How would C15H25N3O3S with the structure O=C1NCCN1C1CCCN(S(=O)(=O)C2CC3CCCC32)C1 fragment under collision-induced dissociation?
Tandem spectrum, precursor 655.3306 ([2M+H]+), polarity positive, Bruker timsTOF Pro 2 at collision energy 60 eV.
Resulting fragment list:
big peaks: 95.086 / 141.104 / 170.129
mid-size peaks: 165.090
CCS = 241.5
